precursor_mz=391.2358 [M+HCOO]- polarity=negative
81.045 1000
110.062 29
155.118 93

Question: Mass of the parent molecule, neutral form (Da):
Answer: 346.2369
Question: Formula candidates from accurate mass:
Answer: C12H30N10S (+0.1 ppm), C19H30N4O2 (+2.1 ppm), C19H35FO2S (+9.9 ppm); 18 CHNOPSFCl formulas within 10 ppm
Question: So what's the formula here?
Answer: C19H30N4O2
Question: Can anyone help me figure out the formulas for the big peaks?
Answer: 155.118 C8H15N2O-; 81.045 C4H5N2-
Question: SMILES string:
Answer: CC(=O)NC1(C(=O)N2CCCC2Cn2cc(C)cn2)CCC(C)CC1
Question: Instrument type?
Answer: Bruker timsTOF Pro 2
Question: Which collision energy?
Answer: 60 eV
Question: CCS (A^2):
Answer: 193.3
